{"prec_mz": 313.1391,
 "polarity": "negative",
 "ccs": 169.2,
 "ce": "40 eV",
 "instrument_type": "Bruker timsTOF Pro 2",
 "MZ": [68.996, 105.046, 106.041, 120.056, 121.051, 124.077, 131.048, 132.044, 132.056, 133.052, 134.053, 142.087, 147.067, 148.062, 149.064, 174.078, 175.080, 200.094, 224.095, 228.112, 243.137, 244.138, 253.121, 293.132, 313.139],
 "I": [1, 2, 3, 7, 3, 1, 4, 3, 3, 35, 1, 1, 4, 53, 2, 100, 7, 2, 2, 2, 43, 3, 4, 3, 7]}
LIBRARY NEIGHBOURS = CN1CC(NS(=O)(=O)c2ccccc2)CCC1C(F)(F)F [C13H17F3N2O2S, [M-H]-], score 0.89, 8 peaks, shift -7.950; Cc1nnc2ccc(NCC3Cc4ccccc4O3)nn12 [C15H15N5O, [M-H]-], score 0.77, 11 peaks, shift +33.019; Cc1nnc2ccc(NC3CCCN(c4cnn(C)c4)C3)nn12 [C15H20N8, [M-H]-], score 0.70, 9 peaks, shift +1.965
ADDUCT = [M-H]-
FORMULA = C13H17F3N6
FRAGMENTS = 253.121 C13H13N6-, 243.137 C12H15N6-, 174.078 C8H8N5-, 148.062 C6H6N5-, 147.067 C7H7N4-, 133.052 C6H5N4-, 121.051 C5H5N4-
SMILES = Cc1nnc2ccc(NC3CCC(C(F)(F)F)N(C)C3)nn12
